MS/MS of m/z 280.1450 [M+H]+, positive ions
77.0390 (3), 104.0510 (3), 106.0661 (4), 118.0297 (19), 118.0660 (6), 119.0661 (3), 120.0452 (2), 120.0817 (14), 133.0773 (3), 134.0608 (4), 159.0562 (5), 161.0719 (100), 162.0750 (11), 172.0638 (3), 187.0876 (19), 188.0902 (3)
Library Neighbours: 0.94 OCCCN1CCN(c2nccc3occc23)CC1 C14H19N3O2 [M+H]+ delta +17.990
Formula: C17H17N3O
Fragments: 187.0876 C11H11N2O+, 172.0638 C10H8N2O+, 161.0719 C9H9N2O+, 159.0562 C9H7N2O+, 120.0817 C8H10N+, 118.0660 C8H8N+, 118.0297 C7H4NO+, 106.0661 C7H8N+
Smiles: c1ccc(N2CCN(c3nccc4occc34)CC2)cc1
Instrument: Bruker timsTOF Pro 2
Collision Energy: 40 eV
Ccs: 166.0
